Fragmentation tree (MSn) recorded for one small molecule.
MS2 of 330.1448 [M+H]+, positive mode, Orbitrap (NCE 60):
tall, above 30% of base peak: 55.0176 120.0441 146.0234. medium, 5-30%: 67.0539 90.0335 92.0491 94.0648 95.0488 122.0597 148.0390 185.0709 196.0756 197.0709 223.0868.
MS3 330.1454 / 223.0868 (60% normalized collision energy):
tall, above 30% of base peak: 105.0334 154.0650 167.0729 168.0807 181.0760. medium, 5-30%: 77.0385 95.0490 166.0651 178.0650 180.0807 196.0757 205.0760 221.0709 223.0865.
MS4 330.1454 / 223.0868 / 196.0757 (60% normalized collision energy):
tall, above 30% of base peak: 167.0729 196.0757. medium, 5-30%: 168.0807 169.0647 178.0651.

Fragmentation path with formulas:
C17H20N3O4+, minus C3H9NO3 gives C14H11N2O+, minus CHN gives C13H10NO+
Q: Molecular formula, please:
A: C17H19N3O4
Q: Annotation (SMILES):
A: c12onc(C(=O)Nc3ccccc3C(=O)N(C)OC)c1CCCC2
